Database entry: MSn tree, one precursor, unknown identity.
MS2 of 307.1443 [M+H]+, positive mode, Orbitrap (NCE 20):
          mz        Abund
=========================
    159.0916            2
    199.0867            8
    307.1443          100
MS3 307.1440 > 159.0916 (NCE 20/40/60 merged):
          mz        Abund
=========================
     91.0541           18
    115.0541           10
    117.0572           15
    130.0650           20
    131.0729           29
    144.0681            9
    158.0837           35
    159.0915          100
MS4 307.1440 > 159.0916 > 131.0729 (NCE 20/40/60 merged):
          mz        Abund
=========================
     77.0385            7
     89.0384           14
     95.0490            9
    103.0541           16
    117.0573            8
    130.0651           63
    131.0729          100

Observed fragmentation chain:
C19H19N2O2+ -(C9H8O2)-> C10H11N2+ -(CH2N)-> C9H9N+
{"formula": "C19H18N2O2", "smiles": "Cc1cccc(OCC(=O)Nc2cccc3nc(C)ccc23)c1"}
